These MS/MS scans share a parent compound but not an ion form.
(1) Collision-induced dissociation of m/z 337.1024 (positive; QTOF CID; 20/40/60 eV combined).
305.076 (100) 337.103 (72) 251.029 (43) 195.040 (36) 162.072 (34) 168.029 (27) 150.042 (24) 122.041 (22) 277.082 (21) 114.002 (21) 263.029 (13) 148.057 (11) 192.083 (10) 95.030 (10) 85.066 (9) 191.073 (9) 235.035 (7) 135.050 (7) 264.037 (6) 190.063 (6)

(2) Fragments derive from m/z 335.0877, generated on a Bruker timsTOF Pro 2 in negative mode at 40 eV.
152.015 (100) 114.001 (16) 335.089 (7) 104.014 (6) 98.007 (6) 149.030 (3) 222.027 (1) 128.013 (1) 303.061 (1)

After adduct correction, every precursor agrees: 336.0951 from 337.1024 as [M+H]+, 336.0950 from 335.0877 as [M-H]-.
formula	C16H17FN2O3S
fragments	from the [M-H]- precursor, 152.015 C7H3FNO2-, 114.001 C4H4NOS-, 104.014 C6H2NO-, 98.007 C4H4NS-
name	2-cyclopropyl-N-{3-fluoro-4-[(4-methyl-1,3-thiazol-2-yl)oxy]phenyl}-2-methoxyacetamide
smiles	COC(C(=O)Nc1ccc(Oc2nc(C)cs2)c(F)c1)C1CC1
